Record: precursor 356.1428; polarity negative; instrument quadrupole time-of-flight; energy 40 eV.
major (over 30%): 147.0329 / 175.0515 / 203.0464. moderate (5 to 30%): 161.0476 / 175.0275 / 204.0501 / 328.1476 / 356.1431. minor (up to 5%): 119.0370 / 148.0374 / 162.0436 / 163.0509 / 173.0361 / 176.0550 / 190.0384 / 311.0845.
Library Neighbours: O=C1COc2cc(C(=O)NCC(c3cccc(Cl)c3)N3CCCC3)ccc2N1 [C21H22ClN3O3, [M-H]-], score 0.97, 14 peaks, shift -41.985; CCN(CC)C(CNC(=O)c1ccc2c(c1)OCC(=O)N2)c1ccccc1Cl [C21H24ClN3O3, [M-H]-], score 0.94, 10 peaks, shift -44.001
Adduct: [M-H]-
Neutral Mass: 357.1489
Formula: C19H20FN3O3
Precursor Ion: C19H19FN3O3-
Fragments: 328.1476 C18H19FN3O2-; 203.0464 C10H7N2O3-; 190.0384 C9H6N2O3-; 175.0515 C9H7N2O2-; 175.0275 C9H5NO3-; 173.0361 C9H5N2O2-; 161.0476 C9H7NO2-; 147.0329 C8H5NO2-
Smiles: CN(C)C(CNC(=O)c1ccc2c(c1)OCC(=O)N2)c1cccc(F)c1
